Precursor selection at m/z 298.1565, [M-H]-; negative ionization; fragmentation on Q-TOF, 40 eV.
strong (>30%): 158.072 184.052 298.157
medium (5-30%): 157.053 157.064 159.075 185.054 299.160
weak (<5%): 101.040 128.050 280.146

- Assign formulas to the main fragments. 184.052 C10H6N3O-, 158.072 C9H8N3-
- Can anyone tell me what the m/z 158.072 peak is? C9H8N3-
- What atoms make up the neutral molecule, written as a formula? C17H21N3O2
- Total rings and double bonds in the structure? 9
- Identify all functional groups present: amide, benzene ring, pyrazole
- Annotation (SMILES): C1COCCC1(CC)C(=O)Nc1cc(-c2ccccc2)n[nH]1
- Name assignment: 4-ethyl-N-(3-phenyl-1H-pyrazol-5-yl)oxane-4-carboxamide
